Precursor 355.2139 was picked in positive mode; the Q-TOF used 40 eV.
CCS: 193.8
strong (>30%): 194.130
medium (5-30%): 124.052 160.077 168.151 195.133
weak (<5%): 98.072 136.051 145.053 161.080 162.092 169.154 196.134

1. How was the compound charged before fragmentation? [M+H]+
2. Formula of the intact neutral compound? C20H26N4O2
3. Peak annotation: 194.130 C10H16N3O+; 168.151 C9H18N3+; 160.077 C10H10NO+; 124.052 C5H6N3O+; 98.072 C4H8N3+
4. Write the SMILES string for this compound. COc1ccc2[nH]cc(CC(=O)Nc3cc(CCC(C)C)nn3C)c2c1
5. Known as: 2-(5-methoxy-1H-indol-3-yl)-N-[1-methyl-3-(3-methylbutyl)-1H-pyrazol-5-yl]acetamide
